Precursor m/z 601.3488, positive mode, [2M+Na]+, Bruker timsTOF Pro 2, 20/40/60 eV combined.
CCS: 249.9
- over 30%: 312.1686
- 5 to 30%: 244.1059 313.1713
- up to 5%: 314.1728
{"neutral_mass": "289.1790", "formula": "C16H23N3O2", "fragments": "312.1686 C16H23N3NaO2+; 244.1059 C11H15N3NaO2+", "smiles": "O=C(CCc1nnc(C2CCCC2)o1)N1CCC12CCC2"}
